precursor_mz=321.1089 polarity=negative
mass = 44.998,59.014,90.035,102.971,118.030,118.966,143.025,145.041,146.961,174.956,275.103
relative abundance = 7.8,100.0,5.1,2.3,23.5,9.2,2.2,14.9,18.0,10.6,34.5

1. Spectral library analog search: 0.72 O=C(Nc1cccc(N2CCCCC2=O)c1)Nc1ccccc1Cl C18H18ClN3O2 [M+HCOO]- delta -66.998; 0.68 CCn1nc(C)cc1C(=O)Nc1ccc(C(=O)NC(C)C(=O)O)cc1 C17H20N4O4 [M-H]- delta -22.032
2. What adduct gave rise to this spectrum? [M+HCOO]-
3. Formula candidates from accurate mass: C11H20ClF3O2 (+1.1 ppm), C14H16N2O4 (-1.1 ppm), C10H20F3O3P (+1.7 ppm), C8H17N6O3P (+2.6 ppm), C9H19F3N2O2S (-4.5 ppm); 11 CHNOPSFCl formulas within 5 ppm
4. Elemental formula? C14H16N2O4
5. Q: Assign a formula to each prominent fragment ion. 275.103 C14H15N2O4-; 118.030 C7H4NO-; 59.014 C2H3O2-
6. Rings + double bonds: 8
7. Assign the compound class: 1-benzopyrans
8. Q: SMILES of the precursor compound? CC(=O)N(O)C1c2cc(C#N)ccc2OC(C)(C)C1O
9. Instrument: Orbitrap ID-X, MSn scans merged into one pseudo-MS2
10. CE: merged NCE 15/20/40/60
